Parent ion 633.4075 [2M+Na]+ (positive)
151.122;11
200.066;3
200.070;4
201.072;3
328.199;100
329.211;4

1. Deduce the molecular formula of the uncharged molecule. C17H27N3O2
2. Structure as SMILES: COCc1ccccc1CNC(=O)NCCN1CCCCC1
3. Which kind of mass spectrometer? Bruker timsTOF Pro 2
4. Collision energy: stepped 20/40/60 eV
5. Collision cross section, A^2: 256.6
